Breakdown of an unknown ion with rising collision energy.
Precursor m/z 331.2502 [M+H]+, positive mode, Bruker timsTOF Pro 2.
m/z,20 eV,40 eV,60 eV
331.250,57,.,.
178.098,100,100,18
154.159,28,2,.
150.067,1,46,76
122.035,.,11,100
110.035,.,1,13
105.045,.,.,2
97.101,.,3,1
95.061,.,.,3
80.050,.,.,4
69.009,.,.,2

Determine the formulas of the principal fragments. 178.098 C9H12N3O+, 154.159 C10H20N+, 150.067 C7H8N3O+. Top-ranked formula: C19H30N4O. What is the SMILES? CCn1nc(NC(=O)N(CC2CCCCC2)C2CC2)cc1C1CC1.
